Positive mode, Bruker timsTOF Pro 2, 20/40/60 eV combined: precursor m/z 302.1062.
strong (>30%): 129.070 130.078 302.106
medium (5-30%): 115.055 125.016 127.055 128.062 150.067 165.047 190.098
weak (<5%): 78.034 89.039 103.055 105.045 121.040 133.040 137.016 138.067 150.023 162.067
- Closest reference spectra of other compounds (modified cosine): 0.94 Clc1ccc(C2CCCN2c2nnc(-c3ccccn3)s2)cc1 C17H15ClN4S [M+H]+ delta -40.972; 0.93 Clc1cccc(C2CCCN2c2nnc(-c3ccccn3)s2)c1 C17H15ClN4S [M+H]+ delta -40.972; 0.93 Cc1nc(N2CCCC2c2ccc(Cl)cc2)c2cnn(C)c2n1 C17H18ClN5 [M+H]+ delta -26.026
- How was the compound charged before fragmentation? [M+H]+
- Neutral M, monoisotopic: 301.0982
- Formula: C16H16ClN3O
- RDB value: 10
- Groups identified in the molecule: amide, benzene ring, pyridine, pyrrolidine, aryl chloride
- Candidate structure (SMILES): NC(=O)c1ccnc(N2CCCC2c2ccc(Cl)cc2)c1
